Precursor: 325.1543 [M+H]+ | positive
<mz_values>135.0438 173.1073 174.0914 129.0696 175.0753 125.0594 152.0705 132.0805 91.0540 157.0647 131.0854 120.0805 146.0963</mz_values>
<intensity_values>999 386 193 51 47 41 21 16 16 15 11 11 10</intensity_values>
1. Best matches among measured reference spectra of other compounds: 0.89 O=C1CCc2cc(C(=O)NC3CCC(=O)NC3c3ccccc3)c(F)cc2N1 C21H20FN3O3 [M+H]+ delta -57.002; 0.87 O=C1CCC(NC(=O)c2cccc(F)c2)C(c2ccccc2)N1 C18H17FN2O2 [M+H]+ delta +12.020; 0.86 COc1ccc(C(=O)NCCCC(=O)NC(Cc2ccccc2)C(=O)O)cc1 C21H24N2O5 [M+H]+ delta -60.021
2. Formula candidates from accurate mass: C19H20N2O3 (-1.1 ppm), C14H21ClN6O (+1.5 ppm), C13H21N6O2P (+2.0 ppm), C19H23ClF2 (+4.3 ppm); 21 CHNOPSFCl formulas within 5 ppm
3. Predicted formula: C19H20N2O3
4. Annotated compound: rac-3-methoxy-N-[(2R,3S)-6-oxo-2-phenylpiperidin-3-yl]benzamide
5. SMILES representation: COc1cccc(C(=O)NC2CCC(=O)NC2c2ccccc2)c1
6. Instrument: Orbitrap ID-X
7. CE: NCE 30
